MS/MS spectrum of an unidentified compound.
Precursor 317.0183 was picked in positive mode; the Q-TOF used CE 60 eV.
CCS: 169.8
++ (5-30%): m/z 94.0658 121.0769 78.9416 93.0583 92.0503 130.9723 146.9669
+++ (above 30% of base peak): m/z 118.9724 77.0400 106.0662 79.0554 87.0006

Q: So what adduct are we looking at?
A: [M+H]+
Q: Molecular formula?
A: C12H13ClN2O2S2
Q: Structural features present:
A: sulfonamide, pyridine, thiophene, aryl chloride
Q: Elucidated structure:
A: Cc1cccc(CNS(=O)(=O)c2cc(C)c(Cl)s2)n1
